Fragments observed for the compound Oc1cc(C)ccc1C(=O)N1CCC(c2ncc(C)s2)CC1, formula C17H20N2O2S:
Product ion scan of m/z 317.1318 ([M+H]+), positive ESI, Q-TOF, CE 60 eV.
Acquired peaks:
77.0391 ... 87 C6H5+
79.0547 ... 29 C6H7+
82.0657 ... 15 C5H8N+
94.0655 ... 6 C6H8N+
95.0733 ... 5 C6H9N+
96.0809 ... 5 C6H10N+
100.0220 ... 20 C4H6NS+
107.0494 ... 61 C7H7O+
112.0220 ... 10 C5H6NS+
126.0374 ... 4 C6H8NS+
135.0445 ... 100 C8H7O2+
137.0299 ... 12 C7H7NS+
138.0373 ... 17 C7H8NS+
140.0530 ... 7 C7H10NS+
150.0377 ... 10 C8H8NS+
151.0449 ... 14 C8H9NS+
164.0530 ... 4 C9H10NS+
166.0688 ... 45 C9H12NS+
181.0799 ... 9 C9H13N2S+
183.0954 ... 8 C9H15N2S+
CCS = 171.5
